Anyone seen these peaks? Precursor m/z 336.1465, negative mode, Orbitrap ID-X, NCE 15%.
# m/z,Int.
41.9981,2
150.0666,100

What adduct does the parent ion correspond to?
[M-H]-
What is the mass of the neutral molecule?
337.1539
Identify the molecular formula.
C18H19N5O2
Number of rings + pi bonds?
12
Molecular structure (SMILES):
CC(Cc1nc(-c2ccccc2)no1)NC(=O)c1n[nH]c2c1CCC2
